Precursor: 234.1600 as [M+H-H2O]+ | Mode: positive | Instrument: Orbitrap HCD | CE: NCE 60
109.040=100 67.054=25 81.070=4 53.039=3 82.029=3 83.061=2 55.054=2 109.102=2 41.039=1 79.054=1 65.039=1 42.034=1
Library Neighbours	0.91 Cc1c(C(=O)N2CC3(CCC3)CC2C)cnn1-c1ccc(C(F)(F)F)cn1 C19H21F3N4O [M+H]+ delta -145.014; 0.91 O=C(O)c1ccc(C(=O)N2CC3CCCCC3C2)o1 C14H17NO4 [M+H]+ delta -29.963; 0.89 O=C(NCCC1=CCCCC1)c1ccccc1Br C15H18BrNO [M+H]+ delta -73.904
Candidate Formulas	C13H21N3O2 (-0.4 ppm), C8H22ClN7 (+3.1 ppm), C10H22FN3O3 (-4.9 ppm)
Formula	C13H21N3O2
Fragments	109.040 C5H5N2O+; 81.070 C6H9+; 67.054 C5H7+; 53.039 C4H5+
Rdbe	5
Smiles	Cn1cc(C(=O)NCC2(O)CCCCCC2)cn1
